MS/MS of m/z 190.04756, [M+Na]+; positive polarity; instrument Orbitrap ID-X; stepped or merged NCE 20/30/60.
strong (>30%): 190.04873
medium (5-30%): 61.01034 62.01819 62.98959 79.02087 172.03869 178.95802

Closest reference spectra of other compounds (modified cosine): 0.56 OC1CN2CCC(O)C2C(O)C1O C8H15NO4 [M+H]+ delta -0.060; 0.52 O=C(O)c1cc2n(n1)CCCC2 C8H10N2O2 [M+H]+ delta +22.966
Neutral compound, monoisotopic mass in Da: 167.0582
Proposed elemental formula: C8H9NO3
Precursor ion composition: C8H9NNaO3+
